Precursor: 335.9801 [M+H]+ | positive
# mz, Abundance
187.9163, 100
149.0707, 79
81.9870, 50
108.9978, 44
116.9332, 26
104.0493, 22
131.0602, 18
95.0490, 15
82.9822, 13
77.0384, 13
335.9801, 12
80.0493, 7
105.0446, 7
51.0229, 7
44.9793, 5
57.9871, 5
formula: C13H10BrN3OS
fragments: 187.9163 C5H3BrNS+; 149.0707 C8H9N2O+; 131.0602 C8H7N2+; 108.9978 C5H3NS+; 105.0446 C6H5N2+; 104.0493 C7H6N+; 81.9870 C4H2S+
smiles: Cc1cc(C)n(N=Cc2ccc(Br)s2)c(=O)c1C#N
instrument: Orbitrap ID-X, MSn scans merged into one pseudo-MS2
collision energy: merged NCE 20/30/40/60
